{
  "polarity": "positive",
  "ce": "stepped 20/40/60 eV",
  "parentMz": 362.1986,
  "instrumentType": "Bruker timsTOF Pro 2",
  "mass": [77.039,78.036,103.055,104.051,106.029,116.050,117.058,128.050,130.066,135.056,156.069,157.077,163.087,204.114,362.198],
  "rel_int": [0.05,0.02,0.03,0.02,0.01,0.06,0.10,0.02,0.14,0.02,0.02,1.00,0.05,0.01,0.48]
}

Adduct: [M+H]+
Formula: C21H23N5O
Smiles: O=C(c1ccccn1)N1CCCN(Cc2ccn(-c3ccccc3)n2)CC1
Name: 1-[(1-phenyl-1H-pyrazol-3-yl)methyl]-4-(pyridine-2-carbonyl)-1,4-diazepane
